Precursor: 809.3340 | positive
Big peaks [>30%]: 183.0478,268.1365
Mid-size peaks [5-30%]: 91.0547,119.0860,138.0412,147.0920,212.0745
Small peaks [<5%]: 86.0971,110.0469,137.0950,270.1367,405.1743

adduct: [2M+H]+
formula: C18H24N6O3S
fragments: 268.1365 C14H22NO2S+; 138.0412 C4H4N5O+; 119.0860 C9H11+
diagnostic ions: 91.0547 = benzyl/tropylium
smiles: CC(C)CC(NS(=O)(=O)c1ccc(C(C)C)cc1)c1nc(-c2nnc[nH]2)no1
instrument: Bruker timsTOF Pro 2
collision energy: 60 eV
ccs: 286.0
